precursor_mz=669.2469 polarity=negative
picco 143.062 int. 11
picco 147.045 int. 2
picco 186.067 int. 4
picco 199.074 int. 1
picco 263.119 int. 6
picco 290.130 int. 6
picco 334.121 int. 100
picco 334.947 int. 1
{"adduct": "[2M-H]-", "formula": "C19H17N3O3", "fragments": "334.121 C19H16N3O3-, 290.130 C18H16N3O-, 143.062 C9H7N2-", "rdbe": "13", "smiles": "O=C(NC(Cc1ccccc1)C(=O)O)c1cnn(-c2ccccc2)c1", "instrument": "Bruker timsTOF Pro 2", "collision_energy": "20/40/60 eV combined", "ccs": "250.5"}
